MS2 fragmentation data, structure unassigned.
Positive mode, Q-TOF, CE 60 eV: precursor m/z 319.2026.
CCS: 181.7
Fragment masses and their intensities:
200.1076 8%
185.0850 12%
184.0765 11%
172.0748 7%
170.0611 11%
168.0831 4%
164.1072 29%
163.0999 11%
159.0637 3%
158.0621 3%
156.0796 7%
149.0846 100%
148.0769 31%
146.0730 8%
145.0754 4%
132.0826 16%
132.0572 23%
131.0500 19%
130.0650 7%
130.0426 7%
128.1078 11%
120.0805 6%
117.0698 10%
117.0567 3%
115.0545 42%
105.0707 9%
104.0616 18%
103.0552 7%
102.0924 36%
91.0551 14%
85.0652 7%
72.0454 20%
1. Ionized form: [M+H]+
2. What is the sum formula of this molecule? C18H26N2O3
3. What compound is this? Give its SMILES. COc1ccc2c(c1NC(=O)CCNC(=O)C(C)(C)C)CCC2
